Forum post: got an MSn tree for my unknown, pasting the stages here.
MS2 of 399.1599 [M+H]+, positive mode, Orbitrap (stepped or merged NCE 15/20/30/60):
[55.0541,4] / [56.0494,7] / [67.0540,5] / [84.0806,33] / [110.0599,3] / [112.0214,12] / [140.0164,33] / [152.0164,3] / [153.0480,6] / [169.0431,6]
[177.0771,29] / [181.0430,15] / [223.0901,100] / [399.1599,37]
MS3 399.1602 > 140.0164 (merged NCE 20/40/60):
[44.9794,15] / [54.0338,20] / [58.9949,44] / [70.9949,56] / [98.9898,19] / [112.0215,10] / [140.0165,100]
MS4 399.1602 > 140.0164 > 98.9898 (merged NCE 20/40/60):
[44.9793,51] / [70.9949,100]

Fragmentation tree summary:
C19H23N6O2S+ -(C13H17N5O)-> C6H6NOS+ -(C2H3N)-> C4H3OS+
Neutral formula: C19H22N6O2S
Which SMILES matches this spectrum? Cc1ncc(CC(=O)N2CCC(Oc3ncc(-c4cnn(C)c4)cn3)CC2)s1
